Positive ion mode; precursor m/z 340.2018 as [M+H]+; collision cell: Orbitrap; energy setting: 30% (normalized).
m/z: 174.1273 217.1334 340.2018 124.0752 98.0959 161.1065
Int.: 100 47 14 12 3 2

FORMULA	C20H25N3O2
GROUPS	methoxy; aniline nitrogen; urea; benzene ring
SMILES	COc1ccccc1NC(=O)NCCc1ccc2c(c1)CCCN2C
